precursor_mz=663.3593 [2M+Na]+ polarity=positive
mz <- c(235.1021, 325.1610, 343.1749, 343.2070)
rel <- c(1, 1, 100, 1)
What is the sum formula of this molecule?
C16H24N4O3
State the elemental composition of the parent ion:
C32H48N8NaO6+
MS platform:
Bruker timsTOF Pro 2
Which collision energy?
60 eV
Collision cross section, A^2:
250.9
